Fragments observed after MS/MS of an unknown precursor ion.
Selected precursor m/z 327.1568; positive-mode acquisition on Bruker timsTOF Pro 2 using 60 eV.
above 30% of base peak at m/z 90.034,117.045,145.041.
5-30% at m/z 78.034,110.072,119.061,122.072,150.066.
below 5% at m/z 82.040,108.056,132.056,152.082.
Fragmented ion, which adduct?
[M+H]+
What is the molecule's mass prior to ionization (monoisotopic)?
326.1491
Looking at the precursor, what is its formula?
C16H19N6O2+
Write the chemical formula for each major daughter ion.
145.041 C8H5N2O+; 122.072 C6H8N3+; 119.061 C7H7N2+; 117.045 C7H5N2+; 110.072 C5H8N3+
Q: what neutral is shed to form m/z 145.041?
C8H14N4O
Which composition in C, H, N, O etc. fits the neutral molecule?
C16H18N6O2
Determine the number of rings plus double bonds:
11
Please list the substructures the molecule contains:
amide; pyridine; imidazole
Can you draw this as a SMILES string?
CN(CC1OCCC1c1ncn[nH]1)C(=O)c1cnc2ccccn12
